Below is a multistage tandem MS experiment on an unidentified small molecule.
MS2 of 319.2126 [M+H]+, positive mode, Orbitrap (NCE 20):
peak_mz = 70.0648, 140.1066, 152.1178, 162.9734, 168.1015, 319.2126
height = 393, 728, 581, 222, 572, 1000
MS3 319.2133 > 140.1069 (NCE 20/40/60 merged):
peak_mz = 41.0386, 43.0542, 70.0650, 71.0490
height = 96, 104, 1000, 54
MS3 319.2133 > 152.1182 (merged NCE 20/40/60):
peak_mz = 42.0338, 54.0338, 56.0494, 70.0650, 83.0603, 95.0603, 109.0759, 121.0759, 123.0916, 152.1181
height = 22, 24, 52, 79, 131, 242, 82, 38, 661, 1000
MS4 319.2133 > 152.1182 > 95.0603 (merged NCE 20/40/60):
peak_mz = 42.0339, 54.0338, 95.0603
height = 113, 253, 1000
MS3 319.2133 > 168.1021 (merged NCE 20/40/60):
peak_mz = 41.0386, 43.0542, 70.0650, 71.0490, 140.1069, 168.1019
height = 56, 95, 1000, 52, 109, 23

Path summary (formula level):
C17H27N4O2+ -(C9H13N3O)-> C8H14NO+
C17H27N4O2+ -(C9H13NO2)-> C8H14N3+ -(C3H7N)-> C5H7N2+
C17H27N4O2+ -(C8H13N3)-> C9H14NO2+
FORMULA: C17H26N4O2
SMILES: CCCC(=O)N1CCCC1C(=O)N1CCC(c2nccn2C)C1
